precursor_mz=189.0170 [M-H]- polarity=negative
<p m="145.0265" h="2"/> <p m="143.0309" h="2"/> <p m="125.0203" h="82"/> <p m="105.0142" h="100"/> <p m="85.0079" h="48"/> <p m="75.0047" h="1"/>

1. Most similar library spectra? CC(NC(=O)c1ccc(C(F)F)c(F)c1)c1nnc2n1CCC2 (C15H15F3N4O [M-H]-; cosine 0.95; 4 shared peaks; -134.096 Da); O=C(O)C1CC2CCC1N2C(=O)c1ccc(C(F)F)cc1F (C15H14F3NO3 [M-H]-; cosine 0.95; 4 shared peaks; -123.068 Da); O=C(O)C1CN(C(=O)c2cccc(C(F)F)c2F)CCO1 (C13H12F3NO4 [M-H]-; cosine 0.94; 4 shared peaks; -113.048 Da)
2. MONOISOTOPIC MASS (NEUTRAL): 190.0242
3. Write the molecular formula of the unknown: C8H5F3O2
4. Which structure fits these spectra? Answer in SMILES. O=C(O)c1ccc(C(F)F)cc1F
5. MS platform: Orbitrap ID-X
6. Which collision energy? 60% (normalized)
